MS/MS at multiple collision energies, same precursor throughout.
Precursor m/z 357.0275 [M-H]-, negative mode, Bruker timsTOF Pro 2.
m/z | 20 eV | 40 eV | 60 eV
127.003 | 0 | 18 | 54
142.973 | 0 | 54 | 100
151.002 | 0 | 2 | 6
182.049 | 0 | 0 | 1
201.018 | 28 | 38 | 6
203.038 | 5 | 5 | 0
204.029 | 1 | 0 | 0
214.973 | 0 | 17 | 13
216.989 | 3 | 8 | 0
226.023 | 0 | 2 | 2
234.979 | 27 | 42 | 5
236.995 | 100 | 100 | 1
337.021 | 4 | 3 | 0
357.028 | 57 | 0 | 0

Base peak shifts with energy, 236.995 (C12H7ClFS-) first, then 142.973 (C6H4ClS-) at the top of the ramp.
FRAGMENTS: 236.995 C12H7ClFS-; 234.979 C12H5ClFS-; 214.973 C12H4ClS-; 201.018 C12H6FS-; 142.973 C6H4ClS-; 127.003 C6H4FS-
FORMULA: C18H12ClFN2OS
SMILES: O=C(Nc1ccncc1)c1c(F)cccc1Sc1ccc(Cl)cc1
NAME: 2-[(4-chlorophenyl)sulfanyl]-6-fluoro-N-(pyridin-4-yl)benzamide
